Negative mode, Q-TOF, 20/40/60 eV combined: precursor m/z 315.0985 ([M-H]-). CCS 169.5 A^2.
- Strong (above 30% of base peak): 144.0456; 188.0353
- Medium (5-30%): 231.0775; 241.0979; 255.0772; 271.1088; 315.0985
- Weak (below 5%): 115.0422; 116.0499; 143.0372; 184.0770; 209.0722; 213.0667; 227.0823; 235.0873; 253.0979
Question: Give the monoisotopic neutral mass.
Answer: 316.1059
Question: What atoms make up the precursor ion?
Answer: C16H15N2O5-
Question: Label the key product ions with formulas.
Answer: 271.1088 C15H15N2O3-, 255.0772 C14H11N2O3-, 241.0979 C14H13N2O2-, 231.0775 C12H11N2O3-, 144.0456 C9H6NO-
Question: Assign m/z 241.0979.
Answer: C14H13N2O2-
Question: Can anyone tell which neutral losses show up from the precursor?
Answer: CO2 (carbon dioxide) to 271.1088, C2H4O2 (acetic acid) to 255.0772
Question: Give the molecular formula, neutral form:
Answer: C16H16N2O5
Question: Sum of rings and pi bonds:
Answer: 10
Question: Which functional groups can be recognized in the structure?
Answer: carboxylic acid; amide; benzene ring; pyridine; morpholine
Question: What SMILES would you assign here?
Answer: O=C(O)CC1CN(C(=O)c2cc3ccccc3c(=O)[nH]2)CCO1
